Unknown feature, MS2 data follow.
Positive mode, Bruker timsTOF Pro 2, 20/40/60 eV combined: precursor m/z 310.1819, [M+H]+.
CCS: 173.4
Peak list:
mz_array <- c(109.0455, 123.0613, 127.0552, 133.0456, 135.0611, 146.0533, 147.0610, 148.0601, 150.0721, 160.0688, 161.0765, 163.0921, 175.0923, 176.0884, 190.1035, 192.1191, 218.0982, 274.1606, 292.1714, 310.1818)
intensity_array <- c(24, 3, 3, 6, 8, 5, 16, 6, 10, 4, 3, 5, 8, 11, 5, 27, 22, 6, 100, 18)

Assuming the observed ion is [M+H]+, M is 310.1819 - 1.0073 = 309.1746 Da.
Neutral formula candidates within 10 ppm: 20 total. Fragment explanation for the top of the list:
C17H24FNO3 +1.9 ppm, 87%
C11H25FN5O2P +5.3 ppm, 66%
C10H21F2N7O2 +6.9 ppm, 62%
C12H27N3O4S +7.8 ppm, 69%
m/z 109.0455 -> C7H6F+ (from C17H24FNO3); no match within C12H27N3O4S.
Formula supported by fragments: C17H24FNO3, +1.9 ppm, RDBE 6.
Candidate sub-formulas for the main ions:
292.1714 C17H23FNO2+, loss of water (H2O)
218.0982 C13H13FNO+, loss of C4H12O2
192.1191 C12H15FN+, loss of C5H10O3
176.0884 C11H11FN+, loss of C6H14O3
175.0923 C12H12F+, loss of C5H13NO3
150.0721 C9H9FN+, loss of C8H16O3
147.0610 C10H8F+, loss of C7H17NO3
135.0611 C9H8F+, loss of C8H17NO3
109.0455 C7H6F+, loss of C10H19NO3; fluorobenzyl
Here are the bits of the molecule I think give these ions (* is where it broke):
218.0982 *C(=O)N1CCC(*)(Cc2ccccc2F)CC1
192.1191 *N1CCC(*)(Cc2ccccc2F)CC1
109.0455 *Cc1ccccc1F
On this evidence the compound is (2R)-1-{4-[(2-fluorophenyl)methyl]-4-hydroxypiperidin-1-yl}-2-hydroxy-3-methylbutan-1-one (C17H24FNO3), SMILES CC(C)C(O)C(=O)N1CCC(O)(Cc2ccccc2F)CC1.
